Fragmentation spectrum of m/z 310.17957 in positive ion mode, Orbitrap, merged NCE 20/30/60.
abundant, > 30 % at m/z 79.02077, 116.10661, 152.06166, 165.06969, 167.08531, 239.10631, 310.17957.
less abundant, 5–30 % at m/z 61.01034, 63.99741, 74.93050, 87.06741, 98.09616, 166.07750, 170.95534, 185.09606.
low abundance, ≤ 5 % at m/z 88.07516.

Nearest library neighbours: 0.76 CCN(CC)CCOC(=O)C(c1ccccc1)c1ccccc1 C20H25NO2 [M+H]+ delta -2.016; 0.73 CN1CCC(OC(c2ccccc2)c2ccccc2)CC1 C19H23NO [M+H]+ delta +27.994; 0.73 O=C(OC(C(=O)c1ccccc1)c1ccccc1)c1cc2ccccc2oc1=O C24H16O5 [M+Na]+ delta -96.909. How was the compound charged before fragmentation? [M+H-H2O]+. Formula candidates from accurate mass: C12H29N3O5S (+0.2 ppm), C20H25NO3 (-1.8 ppm), C11H27FN5O3P (-2.1 ppm), C13H25N7OS (-3.9 ppm); 16 CHNOPSFCl formulas within 5 ppm. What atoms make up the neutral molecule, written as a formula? C20H25NO3. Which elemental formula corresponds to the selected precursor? C20H24NO2+. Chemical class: Benzene and substituted derivatives / Diphenylmethanes. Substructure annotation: ester; alcohol; tertiary amine; benzene ring. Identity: Benactyzine. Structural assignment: CCN(CC)CCOC(=O)C(O)(c1ccccc1)c1ccccc1.
